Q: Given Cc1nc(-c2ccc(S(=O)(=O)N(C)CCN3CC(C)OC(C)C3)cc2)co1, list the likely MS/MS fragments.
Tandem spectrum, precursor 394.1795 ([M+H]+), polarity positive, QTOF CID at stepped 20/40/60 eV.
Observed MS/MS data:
84.0815  7,
128.1075  11,
142.1232  39,
158.0605  36,
174.0555  5,
222.0225  11,
279.0802  11,
394.1809  100
CCS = 198.2
